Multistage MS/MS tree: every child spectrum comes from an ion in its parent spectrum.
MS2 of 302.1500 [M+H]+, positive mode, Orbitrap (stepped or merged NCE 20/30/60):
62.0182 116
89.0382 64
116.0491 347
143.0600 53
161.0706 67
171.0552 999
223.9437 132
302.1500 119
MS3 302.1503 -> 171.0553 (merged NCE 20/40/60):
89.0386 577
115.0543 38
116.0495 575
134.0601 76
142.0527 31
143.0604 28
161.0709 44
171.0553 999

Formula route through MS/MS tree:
C16H20N3O3+ -(C6H13NO2)-> C10H7N2O+
Deduce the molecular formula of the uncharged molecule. C16H19N3O3. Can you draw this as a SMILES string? CC1COC(CO)CN1C(=O)c1ccc(-c2cn[nH]c2)cc1.
